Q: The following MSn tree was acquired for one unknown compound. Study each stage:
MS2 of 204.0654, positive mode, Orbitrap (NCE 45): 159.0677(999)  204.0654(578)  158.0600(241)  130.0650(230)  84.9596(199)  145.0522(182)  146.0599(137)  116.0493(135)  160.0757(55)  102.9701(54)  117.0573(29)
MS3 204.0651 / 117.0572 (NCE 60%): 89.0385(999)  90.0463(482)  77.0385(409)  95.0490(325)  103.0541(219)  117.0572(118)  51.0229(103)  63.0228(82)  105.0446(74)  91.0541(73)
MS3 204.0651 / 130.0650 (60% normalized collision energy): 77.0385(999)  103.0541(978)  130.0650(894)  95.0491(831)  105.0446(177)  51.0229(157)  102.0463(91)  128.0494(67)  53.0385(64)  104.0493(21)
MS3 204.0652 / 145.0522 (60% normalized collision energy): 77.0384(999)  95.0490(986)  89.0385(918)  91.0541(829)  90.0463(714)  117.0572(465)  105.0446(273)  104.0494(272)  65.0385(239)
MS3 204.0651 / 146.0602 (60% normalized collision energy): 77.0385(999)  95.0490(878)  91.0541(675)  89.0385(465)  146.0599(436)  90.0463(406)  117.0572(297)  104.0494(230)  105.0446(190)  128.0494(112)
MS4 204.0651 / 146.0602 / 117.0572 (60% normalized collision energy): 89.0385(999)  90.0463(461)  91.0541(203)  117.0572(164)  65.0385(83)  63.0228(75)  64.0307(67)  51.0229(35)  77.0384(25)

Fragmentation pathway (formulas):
C11H10NO3+, minus C3H3O3 gives C8H7N+
C11H10NO3+, minus C2H2O3 gives C9H8N+
C11H10NO3+, minus C2H3O2 gives C9H7NO+
C11H10NO3+, minus C2H2O2 gives C9H8NO+, minus CHO gives C8H7N+
1. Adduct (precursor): [M+H]+
2. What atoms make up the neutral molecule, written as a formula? C11H9NO3
3. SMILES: O=C(O)Cn1ccc(=O)c2ccccc21
